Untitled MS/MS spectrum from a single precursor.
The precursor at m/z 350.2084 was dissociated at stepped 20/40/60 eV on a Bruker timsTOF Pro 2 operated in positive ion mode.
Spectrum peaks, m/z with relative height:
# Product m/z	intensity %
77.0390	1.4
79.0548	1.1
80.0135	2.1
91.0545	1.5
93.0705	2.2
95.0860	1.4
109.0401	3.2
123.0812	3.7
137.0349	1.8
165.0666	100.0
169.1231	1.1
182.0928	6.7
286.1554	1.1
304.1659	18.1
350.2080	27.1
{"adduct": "[M+H]+", "formula": "C18H27N3O4", "smiles": "CCOC1CC(NC(=O)c2nn3c(c2C)OCCC3)C12CCOCC2"}
